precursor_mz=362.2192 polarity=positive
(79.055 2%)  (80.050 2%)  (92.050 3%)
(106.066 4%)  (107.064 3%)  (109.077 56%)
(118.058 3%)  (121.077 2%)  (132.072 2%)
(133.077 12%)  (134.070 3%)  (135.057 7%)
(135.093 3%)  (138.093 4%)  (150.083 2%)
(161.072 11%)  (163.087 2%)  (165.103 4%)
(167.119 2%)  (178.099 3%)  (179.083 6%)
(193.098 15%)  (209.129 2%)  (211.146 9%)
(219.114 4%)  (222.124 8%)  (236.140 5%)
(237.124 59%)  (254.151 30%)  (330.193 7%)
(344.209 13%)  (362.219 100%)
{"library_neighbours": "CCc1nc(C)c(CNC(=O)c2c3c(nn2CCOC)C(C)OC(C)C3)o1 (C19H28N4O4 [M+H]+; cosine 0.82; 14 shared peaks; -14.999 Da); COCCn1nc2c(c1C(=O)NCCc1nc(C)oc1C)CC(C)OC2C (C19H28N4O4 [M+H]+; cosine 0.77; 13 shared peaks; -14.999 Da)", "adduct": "[M+H]+", "formula": "C18H27N5O3", "neutral_losses": "H2O (water) to 344.209", "smiles": "COCCn1nc2c(c1C(=O)NCc1[nH]nc(C)c1C)CC(C)OC2C", "instrument": "Bruker timsTOF Pro 2", "collision_energy": "stepped 20/40/60 eV", "ccs": "194.1"}
